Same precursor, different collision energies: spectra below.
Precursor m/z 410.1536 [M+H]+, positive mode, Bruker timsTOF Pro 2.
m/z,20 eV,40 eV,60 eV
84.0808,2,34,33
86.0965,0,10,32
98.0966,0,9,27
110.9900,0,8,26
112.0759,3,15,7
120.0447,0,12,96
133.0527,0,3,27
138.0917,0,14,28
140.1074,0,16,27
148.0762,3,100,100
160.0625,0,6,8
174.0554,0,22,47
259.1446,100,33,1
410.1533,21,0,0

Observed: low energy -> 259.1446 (C15H19N2O2+) base peak; high energy -> 148.0762 (C9H10NO+) base peak.
FRAGMENTS	259.1446 C15H19N2O2+; 174.0554 C10H8NO2+; 148.0762 C9H10NO+; 140.1074 C8H14NO+; 138.0917 C8H12NO+; 133.0527 C8H7NO+; 120.0447 C7H6NO+; 112.0759 C6H10NO+
FORMULA	C22H23N3O3S
SMILES	O=C(C1CN(Cc2cc(-c3cccs3)on2)c2ccccc2O1)N1CCCCC1
NAME	2-(piperidine-1-carbonyl)-4-{[5-(thiophen-2-yl)-1,2-oxazol-3-yl]methyl}-3,4-dihydro-2H-1,4-benzoxazine
